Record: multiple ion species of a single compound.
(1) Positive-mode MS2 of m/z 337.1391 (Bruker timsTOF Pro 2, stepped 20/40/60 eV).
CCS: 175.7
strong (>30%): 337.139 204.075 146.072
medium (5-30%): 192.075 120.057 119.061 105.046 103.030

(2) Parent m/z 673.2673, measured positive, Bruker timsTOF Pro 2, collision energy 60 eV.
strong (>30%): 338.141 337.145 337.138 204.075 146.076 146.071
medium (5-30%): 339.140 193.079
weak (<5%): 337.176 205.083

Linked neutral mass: 336.1318 from 337.1391 as [M+H]+; 336.1300 from 673.2673 as [2M+H]+
Q: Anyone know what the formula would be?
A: C15H15F3N6
Q: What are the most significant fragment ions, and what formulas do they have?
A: from the [2M+H]+ precursor, 204.075 C8H9F3N3+, 146.071 C8H8N3+
Q: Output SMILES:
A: CN(Cc1nnc2n1CCCC2C(F)(F)F)c1ccc(C#N)cn1
